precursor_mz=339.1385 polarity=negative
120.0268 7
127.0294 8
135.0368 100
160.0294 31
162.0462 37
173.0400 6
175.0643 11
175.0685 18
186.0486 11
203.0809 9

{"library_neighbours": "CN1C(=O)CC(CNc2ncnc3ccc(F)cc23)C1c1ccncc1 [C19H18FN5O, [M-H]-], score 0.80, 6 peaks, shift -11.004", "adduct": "[M-H]-", "formula": "C17H17FN6O", "precursor_ion": "C17H16FN6O-", "smiles": "Cn1nccc1C1NC(=O)CCC1Nc1ncnc2ccc(F)cc12", "instrument": "Bruker timsTOF Pro 2", "collision_energy": "60 eV", "ccs": "186.6"}
